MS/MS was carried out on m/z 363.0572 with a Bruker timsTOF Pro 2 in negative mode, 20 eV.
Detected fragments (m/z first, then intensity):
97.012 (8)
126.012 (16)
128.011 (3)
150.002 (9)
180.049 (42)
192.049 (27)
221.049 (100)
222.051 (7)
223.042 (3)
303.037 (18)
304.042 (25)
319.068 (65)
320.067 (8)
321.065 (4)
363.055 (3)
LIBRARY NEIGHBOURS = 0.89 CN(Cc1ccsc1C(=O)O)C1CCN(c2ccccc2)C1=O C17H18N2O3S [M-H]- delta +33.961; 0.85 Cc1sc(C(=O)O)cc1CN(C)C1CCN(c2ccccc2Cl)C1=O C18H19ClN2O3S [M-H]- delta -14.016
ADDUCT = [M-H]-
FORMULA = C17H17ClN2O3S
FRAGMENTS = 319.068 C16H16ClN2OS-, 304.042 C15H13ClN2OS-, 221.049 C11H10ClN2O-, 192.049 C10H10NOS-, 180.049 C9H10NOS-
SMILES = CN(Cc1csc(C(=O)O)c1)C1CCN(c2ccccc2Cl)C1=O
